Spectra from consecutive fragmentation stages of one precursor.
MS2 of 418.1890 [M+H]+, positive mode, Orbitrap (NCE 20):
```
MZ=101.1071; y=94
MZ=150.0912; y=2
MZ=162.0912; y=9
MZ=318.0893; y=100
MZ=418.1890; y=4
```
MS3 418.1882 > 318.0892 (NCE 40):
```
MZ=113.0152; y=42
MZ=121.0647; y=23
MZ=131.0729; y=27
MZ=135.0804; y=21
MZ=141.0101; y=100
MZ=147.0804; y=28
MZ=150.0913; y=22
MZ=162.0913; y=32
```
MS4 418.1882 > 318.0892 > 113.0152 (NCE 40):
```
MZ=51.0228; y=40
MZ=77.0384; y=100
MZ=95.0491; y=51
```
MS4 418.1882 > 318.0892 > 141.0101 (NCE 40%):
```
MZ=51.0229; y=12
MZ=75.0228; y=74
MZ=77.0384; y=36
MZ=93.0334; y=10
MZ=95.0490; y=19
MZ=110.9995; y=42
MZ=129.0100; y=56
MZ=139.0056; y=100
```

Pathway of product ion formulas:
C22H29ClN3O3+ -(C5H12N2)-> C17H17ClNO3+ -(C11H11NO3)-> C6H6Cl+
C22H29ClN3O3+ -(C5H12N2)-> C17H17ClNO3+ -(C10H11NO2)-> C7H6ClO+
Q: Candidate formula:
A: C22H28ClN3O3
Q: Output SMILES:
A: COc1ccc(C(CNC(=O)COc2ccc(Cl)cc2)N2CCN(C)CC2)cc1
